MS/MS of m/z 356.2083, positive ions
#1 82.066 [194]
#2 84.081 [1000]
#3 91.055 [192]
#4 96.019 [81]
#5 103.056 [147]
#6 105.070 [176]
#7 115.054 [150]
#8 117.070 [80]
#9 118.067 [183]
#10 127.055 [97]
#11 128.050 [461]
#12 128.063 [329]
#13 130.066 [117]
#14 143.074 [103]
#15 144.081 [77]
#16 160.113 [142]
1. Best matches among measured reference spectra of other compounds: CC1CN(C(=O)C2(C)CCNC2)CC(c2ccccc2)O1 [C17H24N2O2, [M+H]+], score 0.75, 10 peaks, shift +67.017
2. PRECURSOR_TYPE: [M+H]+
3. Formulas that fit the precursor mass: C10H27FN9O2P (+0.2 ppm), C19H25N5O2 (+0.6 ppm), C15H30FNO7 (+1.1 ppm), C13H31Cl2N7 (-2.2 ppm), C15H31ClFN3O3 (-7.8 ppm); 32 CHNOPSFCl formulas within 10 ppm
4. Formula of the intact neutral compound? C19H25N5O2
5. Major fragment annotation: 128.063 C10H8+; 128.050 C9H6N+; 84.081 C5H10N+
6. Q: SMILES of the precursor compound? N1(C(=O)c2cn(C3CCNCC3)nn2)CC(C)OC(c2ccccc2)C1
7. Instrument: Bruker timsTOF Pro 2
8. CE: 60 eV
9. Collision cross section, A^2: 202.2
